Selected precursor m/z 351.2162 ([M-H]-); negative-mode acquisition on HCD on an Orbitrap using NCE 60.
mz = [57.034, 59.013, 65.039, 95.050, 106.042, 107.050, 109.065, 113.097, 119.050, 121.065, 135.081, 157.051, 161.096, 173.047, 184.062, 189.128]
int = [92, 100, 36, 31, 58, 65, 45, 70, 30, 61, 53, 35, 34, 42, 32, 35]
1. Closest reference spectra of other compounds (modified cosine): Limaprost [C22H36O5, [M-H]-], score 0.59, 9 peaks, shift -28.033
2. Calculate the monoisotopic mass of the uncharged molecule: 352.2250
3. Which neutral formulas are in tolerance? C21H33FOS (-0.4 ppm), C24H32S (+2.9 ppm), C16H28N6O3 (+3.4 ppm), C20H32O5 (-4.3 ppm), C16H36N2O2S2 (+4.7 ppm); 13 CHNOPSFCl formulas within 5 ppm
4. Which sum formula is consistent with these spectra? C20H32O5
5. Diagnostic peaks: 59.013 = acetate or sugar cross-ring ion
6. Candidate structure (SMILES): CCCCCC(O)C=CC1C(O)CC(=O)C1CC=CCCCC(=O)O
7. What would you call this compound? Prostaglandin E2
8. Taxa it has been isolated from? Larix sibirica, Populus candicans, Populus balsamifera, among others
